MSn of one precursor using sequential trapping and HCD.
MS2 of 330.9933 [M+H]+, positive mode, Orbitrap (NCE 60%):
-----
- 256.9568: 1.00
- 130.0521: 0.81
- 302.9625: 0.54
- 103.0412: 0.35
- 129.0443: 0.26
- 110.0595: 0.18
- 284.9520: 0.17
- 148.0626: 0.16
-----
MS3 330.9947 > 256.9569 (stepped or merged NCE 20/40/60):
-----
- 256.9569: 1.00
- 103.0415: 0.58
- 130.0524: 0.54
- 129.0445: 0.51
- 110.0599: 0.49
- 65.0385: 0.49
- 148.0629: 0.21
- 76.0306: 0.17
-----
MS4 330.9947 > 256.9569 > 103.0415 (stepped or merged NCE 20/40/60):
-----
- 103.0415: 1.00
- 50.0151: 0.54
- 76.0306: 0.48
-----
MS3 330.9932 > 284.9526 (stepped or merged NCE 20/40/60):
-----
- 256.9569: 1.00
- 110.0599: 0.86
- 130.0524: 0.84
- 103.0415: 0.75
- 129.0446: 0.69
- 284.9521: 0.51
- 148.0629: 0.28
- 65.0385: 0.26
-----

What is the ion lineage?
C11H12IN2O2+ -(C3H6O2)-> C8H6IN2+
C11H12IN2O2+ -(C2H6O)-> C9H6IN2O+
Q: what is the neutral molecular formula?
C11H11IN2O2
Proposed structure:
O=C(OCC)c1nc2ccc(C)cn2c1I
